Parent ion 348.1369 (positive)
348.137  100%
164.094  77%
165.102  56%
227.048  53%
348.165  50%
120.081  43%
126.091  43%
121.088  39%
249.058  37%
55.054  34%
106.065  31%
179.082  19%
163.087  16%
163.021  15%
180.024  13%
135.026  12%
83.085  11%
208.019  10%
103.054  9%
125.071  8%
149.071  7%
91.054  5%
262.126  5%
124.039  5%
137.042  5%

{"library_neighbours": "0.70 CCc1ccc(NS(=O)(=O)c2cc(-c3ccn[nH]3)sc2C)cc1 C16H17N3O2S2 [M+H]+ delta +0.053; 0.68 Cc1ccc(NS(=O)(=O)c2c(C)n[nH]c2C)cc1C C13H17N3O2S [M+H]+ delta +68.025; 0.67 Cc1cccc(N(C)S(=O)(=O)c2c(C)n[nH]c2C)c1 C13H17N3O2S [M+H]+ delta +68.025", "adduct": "[M+H]+", "neutral_mass": "347.1304", "candidate_formulas": "C11H24Cl2FN5O2 (+1.5 ppm), C17H21N3O3S (-2.1 ppm), C10H18FN9O2S (+2.3 ppm), C9H23ClFN7O2S (-3.0 ppm), C11H27Cl2N5OS (-4.9 ppm); 39 CHNOPSFCl formulas within 5 ppm", "formula": "C17H21N3O3S", "fragments": "227.048 C9H11N2O3S+, 165.102 C9H13N2O+, 164.094 C9H12N2O+, 163.087 C9H11N2O+, 121.088 C8H11N+, 120.081 C8H10N+, 106.065 C7H8N+, 55.054 C4H7+", "diagnostic_ions": "91.054 = benzyl/tropylium", "smiles": "CCc1ccccc1NS(=O)(=O)c1cc2n(c1)CCN(CC)C2=O", "name": "2-ETHYL-N-(2-ETHYLPHENYL)-1-OXO-1H,2H,3H,4H-PYRROLO[1,2-A]PYRAZINE-7-SULFONAMIDE", "instrument": "Orbitrap ID-X", "collision_energy": "NCE 20/30/60 merged"}
